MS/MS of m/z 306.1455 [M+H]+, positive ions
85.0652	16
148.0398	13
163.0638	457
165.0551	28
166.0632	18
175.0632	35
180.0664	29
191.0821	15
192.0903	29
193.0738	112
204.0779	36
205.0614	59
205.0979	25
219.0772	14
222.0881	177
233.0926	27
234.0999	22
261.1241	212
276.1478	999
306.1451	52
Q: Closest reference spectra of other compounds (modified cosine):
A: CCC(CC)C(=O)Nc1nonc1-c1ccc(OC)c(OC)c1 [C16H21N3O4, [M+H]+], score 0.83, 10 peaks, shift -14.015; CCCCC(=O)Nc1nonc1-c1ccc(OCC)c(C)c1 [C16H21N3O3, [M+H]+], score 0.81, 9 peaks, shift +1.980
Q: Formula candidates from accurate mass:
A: C15H25ClFNS (+0.6 ppm), C7H21ClFN7O3 (+1.2 ppm), C15H19N3O4 (+2.2 ppm); 26 CHNOPSFCl formulas within 10 ppm
Q: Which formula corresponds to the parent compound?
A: C15H19N3O4
Q: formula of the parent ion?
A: C15H20N3O4+
Q: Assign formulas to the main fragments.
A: 222.0881 C10H12N3O3+, 205.0614 C10H9N2O3+, 204.0779 C10H10N3O2+
Q: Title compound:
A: N-[4-(3,4-dimethoxyphenyl)-1,2,5-oxadiazol-3-yl]pentanamide
Q: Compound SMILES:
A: CCCCC(=O)Nc1nonc1-c1ccc(OC)c(OC)c1
Q: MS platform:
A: Bruker timsTOF Pro 2
Q: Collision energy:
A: 20 eV
Q: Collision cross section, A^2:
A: 173.8
